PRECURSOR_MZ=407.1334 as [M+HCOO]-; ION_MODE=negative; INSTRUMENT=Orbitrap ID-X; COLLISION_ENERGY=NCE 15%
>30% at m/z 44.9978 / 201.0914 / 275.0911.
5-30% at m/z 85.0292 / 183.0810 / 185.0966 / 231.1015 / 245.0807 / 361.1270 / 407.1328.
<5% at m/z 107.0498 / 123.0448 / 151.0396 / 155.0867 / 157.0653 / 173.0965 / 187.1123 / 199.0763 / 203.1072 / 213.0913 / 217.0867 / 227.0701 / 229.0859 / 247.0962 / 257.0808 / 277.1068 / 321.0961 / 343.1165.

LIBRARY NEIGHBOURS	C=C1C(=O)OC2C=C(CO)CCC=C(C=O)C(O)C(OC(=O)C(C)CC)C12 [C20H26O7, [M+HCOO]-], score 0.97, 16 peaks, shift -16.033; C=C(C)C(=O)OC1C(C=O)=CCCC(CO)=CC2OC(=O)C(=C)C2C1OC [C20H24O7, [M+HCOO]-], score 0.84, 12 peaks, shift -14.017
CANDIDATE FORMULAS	C14H22F4O6 (-0.1 ppm), C15H30Cl2FO2P (+2.1 ppm), C19H22O7 (-3.7 ppm); 47 CHNOPSFCl formulas within 5 ppm
FORMULA	C19H22O7
PRECURSOR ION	C20H23O9-
CLASS	Lipids and lipid-like molecules > Prenol lipids > Terpene lactones
NAME	Deacetylorientalide
SMILES	C=C(C)C(=O)OC1C(O)C(C=O)=CCCC(CO)=CC2OC(=O)C(=C)C21
